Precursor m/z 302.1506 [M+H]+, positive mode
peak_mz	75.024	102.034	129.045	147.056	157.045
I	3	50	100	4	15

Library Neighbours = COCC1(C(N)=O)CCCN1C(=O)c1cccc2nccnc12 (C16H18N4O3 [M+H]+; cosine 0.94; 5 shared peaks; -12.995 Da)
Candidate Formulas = C10H25Cl2N5O (-1.0 ppm), C16H19N3O3 (+2.3 ppm), C9H16FN9O2 (+7.4 ppm), C12H25ClFNO4 (-7.6 ppm), C16H22ClF2N (+8.1 ppm); 30 CHNOPSFCl formulas within 10 ppm
Formula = C16H19N3O3
Smiles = COCC1CC(OC)CN1C(=O)c1cccc2nccnc12
Instrument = Bruker timsTOF Pro 2
Collision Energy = 60 eV
Ccs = 167.1
